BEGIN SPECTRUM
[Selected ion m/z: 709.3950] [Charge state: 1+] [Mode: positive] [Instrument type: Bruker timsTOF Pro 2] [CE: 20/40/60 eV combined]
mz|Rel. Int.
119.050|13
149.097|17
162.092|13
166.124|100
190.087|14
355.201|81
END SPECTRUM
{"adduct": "[2M+H]+", "formula": "C21H26N2O3", "fragments": "355.201 C21H27N2O3+, 166.124 C10H16NO+, 149.097 C10H13O+", "smiles": "Cc1cccc(C(=O)NC(C)C(=O)N2CCC(C)CC2c2ccco2)c1"}
